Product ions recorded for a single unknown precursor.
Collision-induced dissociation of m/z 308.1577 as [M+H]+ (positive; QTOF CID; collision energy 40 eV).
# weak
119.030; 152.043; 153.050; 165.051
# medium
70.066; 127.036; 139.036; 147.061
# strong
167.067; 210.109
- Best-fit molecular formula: C16H19F2N3O
- Output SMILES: CCc1noc(CN2CCC(c3ccc(F)c(F)c3)CC2)n1
